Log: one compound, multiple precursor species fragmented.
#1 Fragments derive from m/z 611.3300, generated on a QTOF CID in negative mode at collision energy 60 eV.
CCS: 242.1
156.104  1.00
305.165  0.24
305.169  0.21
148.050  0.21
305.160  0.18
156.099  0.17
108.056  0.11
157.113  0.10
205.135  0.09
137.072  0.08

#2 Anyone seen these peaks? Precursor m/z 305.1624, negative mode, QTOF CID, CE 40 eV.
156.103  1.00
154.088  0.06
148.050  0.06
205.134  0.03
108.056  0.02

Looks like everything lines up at 306.1686 from 611.3300 as [2M-H]-, 306.1697 from 305.1624 as [M-H]- neutral.
Neutral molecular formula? C15H22N4O3
Assigned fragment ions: from the [M-H]- precursor, 156.103 C8H14NO2-, 154.088 C8H12NO2-, 148.050 C7H6N3O-
What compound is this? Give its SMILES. C1CCN(C(=O)Cn2cc(C3CC3)nn2)CC1CCC(=O)O
Name: 3-{1-[2-(4-cyclopropyl-1H-1,2,3-triazol-1-yl)acetyl]piperidin-3-yl}propanoic acid
